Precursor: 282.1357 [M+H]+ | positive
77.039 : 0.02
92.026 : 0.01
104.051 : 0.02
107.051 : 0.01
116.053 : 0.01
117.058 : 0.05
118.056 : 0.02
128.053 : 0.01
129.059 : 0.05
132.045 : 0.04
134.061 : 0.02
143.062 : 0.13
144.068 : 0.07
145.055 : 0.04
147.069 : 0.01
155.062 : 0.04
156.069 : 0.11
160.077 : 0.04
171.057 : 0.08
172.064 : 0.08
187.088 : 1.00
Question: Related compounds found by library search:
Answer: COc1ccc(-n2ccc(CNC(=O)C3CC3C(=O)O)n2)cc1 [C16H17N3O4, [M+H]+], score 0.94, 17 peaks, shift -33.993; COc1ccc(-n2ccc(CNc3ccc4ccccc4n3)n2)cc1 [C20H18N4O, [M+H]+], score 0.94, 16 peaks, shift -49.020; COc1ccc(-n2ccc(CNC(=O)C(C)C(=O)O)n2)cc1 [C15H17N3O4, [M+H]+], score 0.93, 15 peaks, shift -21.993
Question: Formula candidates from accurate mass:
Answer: C7H17ClFN9 (+1.7 ppm), C15H15N5O (+2.7 ppm), C15H23NS2 (+4.4 ppm), C10H15F4N5 (+7.3 ppm), C11H21ClFN3O2 (-7.9 ppm); 18 CHNOPSFCl formulas within 10 ppm
Question: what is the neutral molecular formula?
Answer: C15H15N5O
Question: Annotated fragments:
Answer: 187.088 C11H11N2O+; 172.064 C8H6N5+; 171.057 C10H7N2O+; 156.069 C10H8N2+; 155.062 C10H7N2+; 144.068 C9H8N2+; 143.062 C9H7N2+
Question: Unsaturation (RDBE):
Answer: 11
Question: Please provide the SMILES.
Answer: c1cc(-n2ccc(CNc3cnccn3)n2)ccc1OC
Question: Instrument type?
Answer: Bruker timsTOF Pro 2
Question: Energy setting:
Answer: stepped 20/40/60 eV
Question: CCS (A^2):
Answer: 166.2
